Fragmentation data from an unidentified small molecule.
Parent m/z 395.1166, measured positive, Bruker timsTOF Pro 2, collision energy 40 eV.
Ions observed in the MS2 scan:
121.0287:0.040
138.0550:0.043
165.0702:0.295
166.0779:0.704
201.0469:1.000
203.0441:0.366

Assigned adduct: [M+H]+. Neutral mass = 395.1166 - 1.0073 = 394.1093 Da.
Of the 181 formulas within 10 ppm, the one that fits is C22H19ClN2O3 (+2.3 ppm, RDBE 14).
Fragment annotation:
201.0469 C13H10Cl+, loss of C9H10N2O3
166.0779 C13H10+, loss of C9H10ClN2O3
165.0702 C13H9+, loss of C9H11ClN2O3
138.0550 C7H8NO2+, loss of C15H12ClNO
121.0287 C7H5O2+, loss of C15H15ClN2O
Give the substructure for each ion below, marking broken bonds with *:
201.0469 *C(c1ccccc1)c1ccc(Cl)cc1
166.0779 *c1ccc(C(*)c2ccccc2)cc1
165.0702 *c1ccc(C(*)c2ccccc2)cc1
138.0550 *Oc1ccc(C(N)=O)cc1
Structure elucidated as c1(OCC(=O)NC(c2ccccc2)c2ccc(Cl)cc2)ccc(C(N)=O)cc1; its formula is C22H19ClN2O3.
